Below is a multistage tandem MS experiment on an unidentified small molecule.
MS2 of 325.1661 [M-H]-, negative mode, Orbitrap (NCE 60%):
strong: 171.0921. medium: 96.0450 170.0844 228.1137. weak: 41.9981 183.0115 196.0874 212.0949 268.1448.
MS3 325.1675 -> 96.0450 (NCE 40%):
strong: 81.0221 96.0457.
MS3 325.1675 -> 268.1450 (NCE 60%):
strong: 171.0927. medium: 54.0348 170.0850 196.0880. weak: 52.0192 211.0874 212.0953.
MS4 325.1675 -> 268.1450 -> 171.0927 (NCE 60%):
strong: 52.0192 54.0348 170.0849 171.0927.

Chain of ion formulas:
C18H21N4O2- -(C13H15N3O)-> C5H6NO-
C18H21N4O2- -(C2H3NO)-> C16H18N3O- -(C5H7NO)-> C11H11N2-
{"formula": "C18H22N4O2", "smiles": "c1ccc(C)cc1-c1nc(C(=O)N2CC(=O)N(C)C(C)C2)c(C)[nH]1", "name": "1,6-dimethyl-4-[5-methyl-2-(3-methylphenyl)-1H-imidazole-4-carbonyl]piperazin-2-one"}
